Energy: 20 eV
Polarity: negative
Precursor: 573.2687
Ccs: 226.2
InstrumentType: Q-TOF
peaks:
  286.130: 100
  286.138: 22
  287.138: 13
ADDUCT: [2M-H]-
NEUTRAL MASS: 287.1382
FORMULA: C14H17N5O2
FRAGMENTS: 286.130 C14H16N5O2-
